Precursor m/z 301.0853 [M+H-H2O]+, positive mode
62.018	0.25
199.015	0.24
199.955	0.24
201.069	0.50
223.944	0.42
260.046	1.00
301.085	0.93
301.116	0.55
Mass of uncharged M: 318.0892
Candidate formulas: C20H14O4 (-2.0 ppm), C15H14F4O3 (+2.1 ppm), C13H11FN6O3 (+2.9 ppm), C11H13F3N6S (+3.6 ppm); 36 CHNOPSFCl formulas within 5 ppm
Composition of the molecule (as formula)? C20H14O4
Q: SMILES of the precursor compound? O=C(O)c1ccccc1C(=O)c1ccc(O)c(-c2ccccc2)c1
Compound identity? Fendizoic acid
Instrument: Orbitrap ID-X
Energy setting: 20% (normalized)
